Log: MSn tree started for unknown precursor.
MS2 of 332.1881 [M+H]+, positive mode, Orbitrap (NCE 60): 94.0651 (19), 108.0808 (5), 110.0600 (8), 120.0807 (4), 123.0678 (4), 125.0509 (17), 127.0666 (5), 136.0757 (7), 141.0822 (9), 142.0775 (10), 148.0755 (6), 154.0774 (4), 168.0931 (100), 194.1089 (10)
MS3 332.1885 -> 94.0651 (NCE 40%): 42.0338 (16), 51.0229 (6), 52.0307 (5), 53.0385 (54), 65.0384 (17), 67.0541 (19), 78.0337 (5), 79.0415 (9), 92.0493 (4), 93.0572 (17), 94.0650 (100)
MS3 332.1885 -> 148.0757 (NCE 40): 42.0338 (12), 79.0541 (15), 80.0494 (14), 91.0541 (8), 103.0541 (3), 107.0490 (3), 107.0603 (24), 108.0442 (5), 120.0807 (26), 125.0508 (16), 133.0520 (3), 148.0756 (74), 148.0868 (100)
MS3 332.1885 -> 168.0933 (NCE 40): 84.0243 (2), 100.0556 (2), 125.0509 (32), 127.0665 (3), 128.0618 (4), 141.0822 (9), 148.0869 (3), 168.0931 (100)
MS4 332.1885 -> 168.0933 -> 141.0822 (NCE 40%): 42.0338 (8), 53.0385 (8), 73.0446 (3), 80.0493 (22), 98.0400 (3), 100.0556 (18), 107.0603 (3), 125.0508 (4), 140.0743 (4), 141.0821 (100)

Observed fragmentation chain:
C17H23FN5O+ -(C11H15FN4O)-> C6H8N+
C17H23FN5O+ -(C8H13FN4)-> C9H10NO+
C17H23FN5O+ -(C9H12N2O)-> C8H11FN3+ -(CHN)-> C7H10FN2+
{"formula": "C17H22FN5O", "smiles": "Cc1nc(C)c(F)c(N2CCN(Cc3ccn(C)c(=O)c3)CC2)n1"}
